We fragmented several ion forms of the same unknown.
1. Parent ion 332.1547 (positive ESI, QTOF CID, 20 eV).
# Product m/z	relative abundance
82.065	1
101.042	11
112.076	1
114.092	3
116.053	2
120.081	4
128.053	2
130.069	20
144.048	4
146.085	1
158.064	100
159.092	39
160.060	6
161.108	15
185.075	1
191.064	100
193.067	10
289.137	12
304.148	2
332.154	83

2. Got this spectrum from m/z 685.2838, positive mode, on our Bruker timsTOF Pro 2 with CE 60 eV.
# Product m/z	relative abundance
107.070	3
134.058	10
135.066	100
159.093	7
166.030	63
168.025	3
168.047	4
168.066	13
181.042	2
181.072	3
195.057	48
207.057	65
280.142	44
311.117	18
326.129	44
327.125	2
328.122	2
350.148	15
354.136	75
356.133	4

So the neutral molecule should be 331.1474 from 332.1547 as [M+H]+, 331.1473 from 685.2838 as [2M+Na]+.
- Determine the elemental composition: C16H21N5OS
- What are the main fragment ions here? from the [M+H]+ precursor, 158.064 C7H12NOS+, 144.048 C6H10NOS+, 130.069 C6H12NS+, 101.042 C5H9S+
- Elucidated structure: Cc1cccc(C)c1-n1nnnc1CSC1CCCCNC1=O
